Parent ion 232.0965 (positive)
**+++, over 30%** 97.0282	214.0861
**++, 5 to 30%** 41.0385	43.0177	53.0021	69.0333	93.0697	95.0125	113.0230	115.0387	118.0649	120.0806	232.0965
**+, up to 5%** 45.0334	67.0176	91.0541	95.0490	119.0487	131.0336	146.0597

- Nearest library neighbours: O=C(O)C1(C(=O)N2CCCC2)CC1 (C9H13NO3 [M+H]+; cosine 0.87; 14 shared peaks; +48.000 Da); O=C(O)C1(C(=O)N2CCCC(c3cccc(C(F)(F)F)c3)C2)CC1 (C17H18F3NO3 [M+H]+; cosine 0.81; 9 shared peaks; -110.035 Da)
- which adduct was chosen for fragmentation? [M+H]+
- Formula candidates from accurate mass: C13H13NO3 (-1.4 ppm), C7H14N5O2P (+3.1 ppm), C8H13F4NO2 (+4.2 ppm); 7 CHNOPSFCl formulas within 5 ppm
- Elemental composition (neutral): C13H13NO3
- What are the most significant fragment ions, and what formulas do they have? 214.0861 C13H12NO2+, 120.0806 C8H10N+, 113.0230 C5H5O3+, 97.0282 C5H5O2+, 69.0333 C4H5O+
- Hydrogen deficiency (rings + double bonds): 8
- Give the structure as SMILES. O=C(O)C1(C(=O)N2Cc3ccccc3C2)CC1
- Which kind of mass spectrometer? Orbitrap ID-X, MSn scans merged into one pseudo-MS2
- CE: stepped or merged NCE 20/30/40/60
